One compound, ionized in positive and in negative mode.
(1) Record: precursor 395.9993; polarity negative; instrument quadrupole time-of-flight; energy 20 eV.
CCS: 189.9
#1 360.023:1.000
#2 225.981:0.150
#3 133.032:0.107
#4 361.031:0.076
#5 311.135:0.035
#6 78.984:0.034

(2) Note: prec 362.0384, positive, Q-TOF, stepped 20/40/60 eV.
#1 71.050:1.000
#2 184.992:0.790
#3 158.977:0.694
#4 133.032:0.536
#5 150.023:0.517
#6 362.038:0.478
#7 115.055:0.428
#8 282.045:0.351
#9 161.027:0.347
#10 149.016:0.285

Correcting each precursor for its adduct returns 361.0299 from 395.9993 as [M+Cl]-; 361.0311 from 362.0384 as [M+H]+.
- What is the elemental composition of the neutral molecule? C15H17Cl2NO3S
- Main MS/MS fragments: from the [M+H]+ precursor, 184.992 C9H7Cl2+, 158.977 C7H5Cl2+, 150.023 C4H8NO3S+, 133.032 C5H9O2S+, 115.055 C9H7+
- Resolved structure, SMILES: O=S(C)(=O)C1(C(=O)NC2CC2c2ccc(Cl)cc2Cl)CCC1
- Common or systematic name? N-[(1R,2S)-2-(2,4-dichlorophenyl)cyclopropyl]-1-methanesulfonylcyclobutane-1-carboxamide
